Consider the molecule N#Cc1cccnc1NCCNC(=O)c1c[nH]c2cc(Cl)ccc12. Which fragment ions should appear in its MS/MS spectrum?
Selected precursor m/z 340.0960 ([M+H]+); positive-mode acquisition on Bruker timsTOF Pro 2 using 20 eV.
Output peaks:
# major, 30-100%
178.006	163.098
# moderate, 5-30%
146.072	340.097
# minor, 0-5%
221.048
CCS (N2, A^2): 185.0
